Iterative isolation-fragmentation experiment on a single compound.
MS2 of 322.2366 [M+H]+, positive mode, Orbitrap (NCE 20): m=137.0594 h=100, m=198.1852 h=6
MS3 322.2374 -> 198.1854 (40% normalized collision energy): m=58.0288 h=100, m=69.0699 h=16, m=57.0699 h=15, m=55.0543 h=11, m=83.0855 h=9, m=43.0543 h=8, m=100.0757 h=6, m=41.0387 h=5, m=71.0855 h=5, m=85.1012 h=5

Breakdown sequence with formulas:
C19H32NO3+ -(C7H8O2)-> C12H24NO+
formula	C19H31NO3
class	Benzenoids > Phenols
smiles	C(C)(C)CCCCCCCC(=O)NCc1ccc(O)c(OC)c1
name	homodihydrocapsaicin
